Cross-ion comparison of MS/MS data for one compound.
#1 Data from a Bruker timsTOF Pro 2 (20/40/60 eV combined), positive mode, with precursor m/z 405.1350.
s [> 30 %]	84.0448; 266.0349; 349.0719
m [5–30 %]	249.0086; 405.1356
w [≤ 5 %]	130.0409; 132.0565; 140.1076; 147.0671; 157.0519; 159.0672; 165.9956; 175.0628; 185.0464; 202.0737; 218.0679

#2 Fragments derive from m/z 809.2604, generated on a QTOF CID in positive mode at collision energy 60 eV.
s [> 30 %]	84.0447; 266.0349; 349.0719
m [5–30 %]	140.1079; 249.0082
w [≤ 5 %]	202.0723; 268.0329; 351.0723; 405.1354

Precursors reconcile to 404.1277 from 405.1350 as [M+H]+, 404.1266 from 809.2604 as [2M+H]+.
Question: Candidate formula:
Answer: C17H20N6O4S
Question: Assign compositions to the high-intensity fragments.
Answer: from the [M+H]+ precursor, 349.0719 C13H13N6O4S+; 249.0086 C9H5N4O3S+; 140.1076 C8H14NO+; 84.0448 C4H6NO+
Question: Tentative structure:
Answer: CC(C)(C)N1CC(NC(=O)c2ccc3c(c2)S(=O)(=O)Nc2ncnn2-3)CC1=O
